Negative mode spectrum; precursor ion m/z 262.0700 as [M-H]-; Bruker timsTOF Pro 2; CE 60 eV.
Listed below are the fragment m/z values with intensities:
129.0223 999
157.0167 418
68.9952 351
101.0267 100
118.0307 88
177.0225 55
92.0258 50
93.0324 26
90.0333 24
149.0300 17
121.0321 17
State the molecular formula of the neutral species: C11H12F3NO3
Translate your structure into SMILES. N(C(=O)CO)C(c1ccc(OC)cc1)C(F)(F)F
